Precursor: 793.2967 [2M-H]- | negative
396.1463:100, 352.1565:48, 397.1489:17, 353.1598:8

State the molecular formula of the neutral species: C22H23NO6
Any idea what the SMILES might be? COc1cc2c(cc1OC)C(CC(=O)O)N(C(=O)C1Cc3ccccc3O1)CC2
Which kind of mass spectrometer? Bruker timsTOF Pro 2
Which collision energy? 40 eV
Collision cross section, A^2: 276.7
